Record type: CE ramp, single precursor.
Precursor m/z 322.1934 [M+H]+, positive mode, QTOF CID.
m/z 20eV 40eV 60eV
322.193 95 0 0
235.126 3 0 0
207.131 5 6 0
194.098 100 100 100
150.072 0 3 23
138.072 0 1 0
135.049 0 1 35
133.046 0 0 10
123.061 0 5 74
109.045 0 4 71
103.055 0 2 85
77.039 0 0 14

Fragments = 194.098 C11H13FNO+, 150.072 C9H9FN+, 135.049 C8H6FN+, 133.046 C9H6F+, 109.045 C7H6F+
Formula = C17H24FN3O2
Name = 1-(3-aminopiperidin-1-yl)-2-(3-fluorophenyl)-2-(morpholin-4-yl)ethan-1-one
Smiles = c1(F)cccc(C(C(=O)N2CCCC(N)C2)N2CCOCC2)c1
